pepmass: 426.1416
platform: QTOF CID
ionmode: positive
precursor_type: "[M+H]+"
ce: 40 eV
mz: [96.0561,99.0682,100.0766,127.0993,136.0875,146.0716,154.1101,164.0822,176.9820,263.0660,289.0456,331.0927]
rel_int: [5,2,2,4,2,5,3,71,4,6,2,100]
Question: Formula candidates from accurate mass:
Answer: C18H21F2N5O3S (+2.4 ppm), C12H23N7O8S (+3.4 ppm), C11H24ClF3N7O3P (+5.7 ppm), C15H27F4NO4S2 (+6.0 ppm), C10H20F5N9O2S (-8.8 ppm); 198 CHNOPSFCl formulas within 10 ppm
Question: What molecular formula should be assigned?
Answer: C18H21F2N5O3S
Question: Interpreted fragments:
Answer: 331.0927 C14H17F2N2O3S+; 263.0660 C10H13F2N2O2S+; 176.9820 C6H3F2O2S+; 164.0822 C8H10N3O+; 146.0716 C8H8N3+; 96.0561 C4H6N3+
Question: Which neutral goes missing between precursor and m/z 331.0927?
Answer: C4H5N3
Question: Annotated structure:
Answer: O=C(CCCNc1ncccn1)N1CCN(S(=O)(=O)c2ccc(F)cc2F)CC1
